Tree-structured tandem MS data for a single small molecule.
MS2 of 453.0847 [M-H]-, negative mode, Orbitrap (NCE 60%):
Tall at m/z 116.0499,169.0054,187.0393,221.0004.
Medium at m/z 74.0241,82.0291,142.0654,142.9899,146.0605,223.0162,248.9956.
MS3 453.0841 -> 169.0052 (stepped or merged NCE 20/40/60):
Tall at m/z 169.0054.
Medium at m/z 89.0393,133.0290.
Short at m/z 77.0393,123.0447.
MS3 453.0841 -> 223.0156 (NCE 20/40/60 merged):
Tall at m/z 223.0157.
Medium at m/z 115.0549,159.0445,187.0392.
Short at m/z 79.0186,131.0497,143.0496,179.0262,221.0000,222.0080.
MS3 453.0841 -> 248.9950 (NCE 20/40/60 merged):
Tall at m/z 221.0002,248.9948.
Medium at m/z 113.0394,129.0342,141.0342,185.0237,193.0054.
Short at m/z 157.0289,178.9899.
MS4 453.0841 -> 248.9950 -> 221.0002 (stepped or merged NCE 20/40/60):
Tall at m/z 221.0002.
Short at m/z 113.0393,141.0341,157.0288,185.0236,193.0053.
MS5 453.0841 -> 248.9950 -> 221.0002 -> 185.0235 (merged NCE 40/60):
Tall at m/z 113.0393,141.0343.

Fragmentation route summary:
C23H18ClN2O6- -(C11H12N2O2)-> C12H6ClO4- -(CO)-> C11H6ClO3- -(ClH)-> C11H5O3-
Best-fit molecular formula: C23H19ClN2O6. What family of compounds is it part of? Organic acids and derivatives / Carboxylic acids and derivatives. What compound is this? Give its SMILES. Cc1c(CC(=O)NC(Cc2c[nH]c3ccccc23)C(=O)O)c(=O)oc2cc(O)c(Cl)cc12.
